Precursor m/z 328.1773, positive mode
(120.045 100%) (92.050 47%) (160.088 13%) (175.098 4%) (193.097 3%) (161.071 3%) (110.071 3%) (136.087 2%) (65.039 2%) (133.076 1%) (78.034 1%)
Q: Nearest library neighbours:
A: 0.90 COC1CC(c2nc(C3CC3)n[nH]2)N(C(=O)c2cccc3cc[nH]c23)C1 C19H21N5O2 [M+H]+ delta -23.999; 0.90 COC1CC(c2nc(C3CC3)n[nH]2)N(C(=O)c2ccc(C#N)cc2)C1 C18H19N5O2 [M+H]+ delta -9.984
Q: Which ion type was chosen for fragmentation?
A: [M+H]+
Q: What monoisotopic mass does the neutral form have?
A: 327.1695
Q: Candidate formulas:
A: C17H21N5O2 (+1.5 ppm), C12H27FN3O4P (-7.0 ppm), C15H31Cl2NO2 (-9.7 ppm); 30 CHNOPSFCl formulas within 10 ppm
Q: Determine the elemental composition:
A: C17H21N5O2
Q: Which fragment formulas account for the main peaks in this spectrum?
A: 175.098 C9H11N4+, 160.088 C9H10N3+, 120.045 C7H6NO+, 92.050 C6H6N+
Q: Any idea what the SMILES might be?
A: COC1CC(c2nc(C3CC3)n[nH]2)N(C(=O)c2ccc(C)nc2)C1
Q: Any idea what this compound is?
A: 5-[(2S,4R)-2-(3-cyclopropyl-1H-1,2,4-triazol-5-yl)-4-methoxypyrrolidine-1-carbonyl]-2-methylpyridine
Q: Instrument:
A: Bruker timsTOF Pro 2
Q: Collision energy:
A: 40 eV
Q: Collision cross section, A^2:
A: 182.3
